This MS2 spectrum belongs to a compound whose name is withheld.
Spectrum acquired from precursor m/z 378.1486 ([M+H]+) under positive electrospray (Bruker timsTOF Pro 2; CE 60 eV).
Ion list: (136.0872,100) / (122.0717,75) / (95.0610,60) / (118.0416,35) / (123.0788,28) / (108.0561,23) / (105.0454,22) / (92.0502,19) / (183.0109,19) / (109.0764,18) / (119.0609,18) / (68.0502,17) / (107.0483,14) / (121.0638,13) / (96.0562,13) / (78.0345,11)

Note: [M+H]+ assumed; M = 378.1486 - 1.0073 = 377.1413 Da.
Of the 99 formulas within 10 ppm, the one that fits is C18H23N3O4S (+1.1 ppm, RDBE 9).
Proposed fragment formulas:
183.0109 C8H7O3S+, loss of C10H17N3O
136.0872 C7H10N3+, loss of C11H14O4S
122.0717 C6H8N3+, loss of C12H16O4S
119.0609 C7H7N2+, loss of C11H17NO4S
118.0416 C6H4N3+, loss of C12H20O4S
109.0764 C6H9N2+, loss of C12H15NO4S
107.0483 C7H7O+, loss of C11H17N3O3S
105.0454 C6H5N2+, loss of C12H19NO4S
92.0502 C6H6N+, loss of C12H18N2O4S
Each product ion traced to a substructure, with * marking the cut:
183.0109 *C(=O)c1ccc(C)c(S(*)(=O)=O)c1
122.0717 *Nc1cnn(*)c1C1CC1
119.0609 *Cn1ncc(*)c1C1CC1
118.0416 *Nc1cnn(*)c1C1CC1
Best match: Cc1ccc(C(=O)O)cc1S(=O)(=O)Nc1cnn(CC(C)C)c1C1CC1 [C18H23N3O4S]
